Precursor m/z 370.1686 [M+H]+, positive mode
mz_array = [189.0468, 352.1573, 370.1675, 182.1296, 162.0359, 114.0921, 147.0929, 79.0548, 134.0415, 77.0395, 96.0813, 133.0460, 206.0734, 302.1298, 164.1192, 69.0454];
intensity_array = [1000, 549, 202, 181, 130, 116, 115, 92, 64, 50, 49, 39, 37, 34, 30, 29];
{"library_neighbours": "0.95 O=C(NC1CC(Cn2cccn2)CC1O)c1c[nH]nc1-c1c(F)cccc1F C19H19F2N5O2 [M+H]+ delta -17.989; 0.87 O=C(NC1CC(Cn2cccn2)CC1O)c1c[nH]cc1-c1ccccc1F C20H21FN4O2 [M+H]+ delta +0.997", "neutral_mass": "369.1601", "formula": "C19H20FN5O2", "rdbe": "12", "smiles": "O=C(NC1CC(Cn2cccn2)CC1O)c1c[nH]nc1-c1ccccc1F", "instrument": "Bruker timsTOF Pro 2", "collision_energy": "20/40/60 eV combined", "ccs": "184.8"}
